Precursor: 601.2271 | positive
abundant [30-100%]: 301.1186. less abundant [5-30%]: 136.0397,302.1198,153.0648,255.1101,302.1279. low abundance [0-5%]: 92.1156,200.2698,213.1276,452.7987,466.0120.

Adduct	[2M+H]+
Formula	C16H16N2O4
Precursor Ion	C32H33N4O8+
Fragments	301.1186 C16H17N2O4+; 153.0648 C7H9N2O2+; 136.0397 C7H6NO2+
Rdbe	10
Smiles	C(C)(NC(=O)c1ccc(=O)n(C)c1)(C(=O)O)c1ccccc1
Instrument	Bruker timsTOF Pro 2
Collision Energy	40 eV
Ccs	270.2
